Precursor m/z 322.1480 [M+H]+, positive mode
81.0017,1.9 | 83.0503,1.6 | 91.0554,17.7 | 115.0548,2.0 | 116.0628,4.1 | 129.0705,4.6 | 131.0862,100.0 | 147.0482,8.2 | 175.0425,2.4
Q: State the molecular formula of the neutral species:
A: C17H23NO3S
Q: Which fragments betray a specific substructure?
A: 91.0554 = benzyl/tropylium
Q: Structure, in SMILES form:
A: CC1CC(NC(=O)CC2(CS(C)(=O)=O)CC2)c2ccccc21
Q: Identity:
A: 2-[1-(methanesulfonylmethyl)cyclopropyl]-N-(3-methyl-2,3-dihydro-1H-inden-1-yl)acetamide
Q: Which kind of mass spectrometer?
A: Bruker timsTOF Pro 2
Q: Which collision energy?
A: 40 eV
Q: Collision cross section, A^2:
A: 176.4
